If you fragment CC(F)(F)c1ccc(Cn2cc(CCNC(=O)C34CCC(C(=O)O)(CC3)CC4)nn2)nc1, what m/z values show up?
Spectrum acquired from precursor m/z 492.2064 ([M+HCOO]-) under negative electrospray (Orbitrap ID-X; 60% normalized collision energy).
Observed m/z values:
# m/z (Th)|RA|ion
41.998|2|CNO-
44.998|5|CHO2-
66.034|12|
102.034|2|C7H4N-
116.050|10|C8H6N-
141.045|5|
142.066|3|C10H8N-
143.061|4|
153.092|4|C9H13O2-
169.077|100|
180.102|3|C10H14NO2-
189.083|33|
196.097|34|C10H14NO3-
208.097|10|C11H14NO3-
209.105|5|
222.113|3|C12H16NO3-
261.124|3|
378.182|3|
